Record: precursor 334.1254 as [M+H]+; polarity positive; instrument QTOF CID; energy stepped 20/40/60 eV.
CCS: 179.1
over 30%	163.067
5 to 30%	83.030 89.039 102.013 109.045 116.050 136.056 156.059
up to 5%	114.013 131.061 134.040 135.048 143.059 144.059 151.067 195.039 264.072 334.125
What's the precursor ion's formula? C14H17FN7S+
Assign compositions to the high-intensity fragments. 156.059 C6H10N3S+; 144.059 C5H10N3S+; 109.045 C7H6F+; 102.013 C2H4N3S+; 89.039 C7H5+
Which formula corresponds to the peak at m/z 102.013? C2H4N3S+
What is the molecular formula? C14H16FN7S
Degree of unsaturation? 10
Can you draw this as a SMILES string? Cc1ccc(F)c(-n2nnnc2CSc2nncn2C(C)C)c1
